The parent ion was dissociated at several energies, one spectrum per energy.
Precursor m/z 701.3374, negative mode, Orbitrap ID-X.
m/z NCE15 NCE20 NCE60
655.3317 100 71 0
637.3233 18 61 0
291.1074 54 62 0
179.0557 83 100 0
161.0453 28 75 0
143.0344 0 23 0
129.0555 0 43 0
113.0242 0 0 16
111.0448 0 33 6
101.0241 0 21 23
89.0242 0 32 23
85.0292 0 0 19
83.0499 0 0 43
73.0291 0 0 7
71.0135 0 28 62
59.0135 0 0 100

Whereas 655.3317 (C33H51O13-) is the most intense fragment under gentle conditions, 59.0135 (C2H3O2-) prevails under harsh ones.
Q: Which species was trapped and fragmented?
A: [M+HCOO]-
Q: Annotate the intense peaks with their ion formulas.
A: 655.3317 C33H51O13-, 637.3233 C33H49O12-, 291.1074 C12H19O8-, 179.0557 C6H11O6-, 161.0453 C6H9O5-, 143.0344 C6H7O4-, 129.0555 C6H9O3-, 113.0242 C5H5O3-
Q: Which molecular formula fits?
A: C33H52O13
Q: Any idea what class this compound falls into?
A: Steroids and steroid derivatives / Steroidal glycosides
Q: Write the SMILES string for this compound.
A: CC(O)(C(=O)C1CC1(CO)COC1OC(CO)C(O)C(O)C1O)C1C(O)CC2C3CC=C4CC(O)CC(O)C4(C)C3C(O)CC21C
